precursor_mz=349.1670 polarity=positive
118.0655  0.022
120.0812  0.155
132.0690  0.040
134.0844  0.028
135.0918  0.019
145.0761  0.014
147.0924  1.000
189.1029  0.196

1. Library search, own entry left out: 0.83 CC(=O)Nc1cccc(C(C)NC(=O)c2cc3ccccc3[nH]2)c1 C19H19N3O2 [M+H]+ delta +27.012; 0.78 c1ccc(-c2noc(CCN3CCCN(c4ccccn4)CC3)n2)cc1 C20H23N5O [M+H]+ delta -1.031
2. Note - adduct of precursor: [M+H]+
3. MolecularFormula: C20H20N4O2
4. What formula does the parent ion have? C20H21N4O2+
5. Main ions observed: 189.1029 C11H13N2O+, 147.0924 C9H11N2+, 120.0812 C8H10N+
6. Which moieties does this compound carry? amide, aniline nitrogen, benzene ring
7. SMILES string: CC(=O)N1CCc2cccc(NCc3nc(-c4cccc(C)c4)no3)c21
8. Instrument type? Bruker timsTOF Pro 2
9. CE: 40 eV
10. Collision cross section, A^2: 182.2
